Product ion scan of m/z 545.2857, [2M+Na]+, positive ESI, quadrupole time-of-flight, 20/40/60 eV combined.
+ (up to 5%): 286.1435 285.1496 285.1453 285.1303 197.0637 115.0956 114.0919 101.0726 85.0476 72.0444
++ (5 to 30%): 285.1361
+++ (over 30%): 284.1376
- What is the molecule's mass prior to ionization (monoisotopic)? 261.1477
- Candidate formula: C14H19N3O2
- Formula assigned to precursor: C28H38N6NaO4+
- Inferred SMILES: CC(C)N(CCOc1ccccc1C#N)CC(N)=O
